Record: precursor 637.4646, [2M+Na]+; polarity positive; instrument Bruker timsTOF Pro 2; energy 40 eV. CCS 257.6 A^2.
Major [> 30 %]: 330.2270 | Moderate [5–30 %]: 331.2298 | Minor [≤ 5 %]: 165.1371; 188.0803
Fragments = 330.2270 C16H29N5NaO+; 188.0803 C8H11N3NaO+; 165.1371 C8H18N2Na+
Formula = C16H29N5O
Smiles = CCN(CC)C1CCN(C(=O)NCc2ccn(C(C)C)n2)C1
